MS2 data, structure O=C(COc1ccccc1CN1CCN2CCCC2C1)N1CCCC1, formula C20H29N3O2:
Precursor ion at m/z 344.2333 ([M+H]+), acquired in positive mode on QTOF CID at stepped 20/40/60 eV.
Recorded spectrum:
70.065[7] C4H8N+|84.081[31] C5H10N+|91.055[29] C7H7+|93.071[5] C7H9+|112.076[14] C6H10NO+|121.066[41] C8H9O+|125.108[4] C7H13N2+|190.123[21] C12H16NO+|218.118[10] C13H16NO2+|344.234[100] C20H30N3O2+
Ion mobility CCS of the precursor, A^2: 182.8
